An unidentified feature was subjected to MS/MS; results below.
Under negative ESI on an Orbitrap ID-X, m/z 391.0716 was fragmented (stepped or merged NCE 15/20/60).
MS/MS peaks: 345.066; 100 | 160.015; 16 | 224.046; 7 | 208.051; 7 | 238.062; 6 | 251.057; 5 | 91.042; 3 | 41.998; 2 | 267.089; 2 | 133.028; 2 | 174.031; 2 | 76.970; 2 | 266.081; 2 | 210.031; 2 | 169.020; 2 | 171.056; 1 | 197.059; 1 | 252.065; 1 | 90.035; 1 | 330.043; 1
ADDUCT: [M+HCOO]-
PRECURSOR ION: C16H15N4O6S-
FRAGMENTS: 345.066 C15H13N4O4S-, 251.057 C13H7N4O2-, 238.062 C13H8N3O2-, 208.051 C12H6N3O-, 160.015 C7H2N3O2-
NEUTRAL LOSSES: CH2O2 (formic acid from the adduct) to 345.066
FORMULA: C15H14N4O4S
RDBE: 11
SMILES: Cc1noc2ncc(NC(=O)c3cccc(NS(C)(=O)=O)c3)cc12
